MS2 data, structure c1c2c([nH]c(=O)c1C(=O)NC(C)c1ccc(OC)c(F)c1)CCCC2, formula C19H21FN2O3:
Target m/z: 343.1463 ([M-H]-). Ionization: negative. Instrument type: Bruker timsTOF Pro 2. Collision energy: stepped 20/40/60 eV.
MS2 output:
111.0256=0.03 (C6H4FO-)
120.0453=0.05 (C7H6NO-)
136.0207=0.03
138.0365=0.49
148.0777=0.10
152.0521=0.26 (C8H7FNO-)
313.1009=0.23 (C17H14FN2O3-)
343.1471=1.00 (C19H20FN2O3-)
